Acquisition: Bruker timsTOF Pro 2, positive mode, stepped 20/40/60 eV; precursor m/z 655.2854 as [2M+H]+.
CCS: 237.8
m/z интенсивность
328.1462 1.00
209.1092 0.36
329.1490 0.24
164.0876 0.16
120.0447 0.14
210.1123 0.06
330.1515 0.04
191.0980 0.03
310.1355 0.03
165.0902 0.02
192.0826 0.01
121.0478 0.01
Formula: C18H18FN3O2
Fragments: 191.0980 C11H12FN2+; 120.0447 C7H6NO+
Smiles: O=C(Cc1cccnc1)NC1CCCN(c2ccccc2F)C1=O
